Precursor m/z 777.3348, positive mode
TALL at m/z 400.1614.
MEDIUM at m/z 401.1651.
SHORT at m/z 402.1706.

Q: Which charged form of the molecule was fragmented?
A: [2M+Na]+
Q: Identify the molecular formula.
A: C20H22F3N3O
Q: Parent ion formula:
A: C40H44F6N6NaO2+
Q: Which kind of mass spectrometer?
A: Bruker timsTOF Pro 2
Q: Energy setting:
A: 20/40/60 eV combined
Q: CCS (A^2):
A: 277.5
